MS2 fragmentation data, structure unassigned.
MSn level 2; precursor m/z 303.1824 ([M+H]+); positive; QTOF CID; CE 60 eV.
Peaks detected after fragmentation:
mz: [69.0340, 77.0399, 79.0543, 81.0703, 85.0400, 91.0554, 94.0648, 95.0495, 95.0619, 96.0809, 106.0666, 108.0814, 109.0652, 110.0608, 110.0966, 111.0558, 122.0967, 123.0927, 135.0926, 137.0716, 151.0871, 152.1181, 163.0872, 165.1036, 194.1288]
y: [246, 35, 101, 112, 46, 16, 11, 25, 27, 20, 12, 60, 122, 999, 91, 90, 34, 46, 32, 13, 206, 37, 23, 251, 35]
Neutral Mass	302.1743
Precursor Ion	C16H23N4O2+
Fragments	165.1036 C9H13N2O+; 151.0871 C8H11N2O+; 111.0558 C5H7N2O+; 110.0966 C7H12N+; 110.0608 C6H8NO+; 108.0814 C7H10N+; 81.0703 C6H9+; 79.0543 C6H7+
Formula	C16H22N4O2
Rdbe	8
Groups	tertiary amine; pyrrolidine
Smiles	Cc1nnc(C23CCCC2CN(Cc2nc(C)oc2C)C3)o1
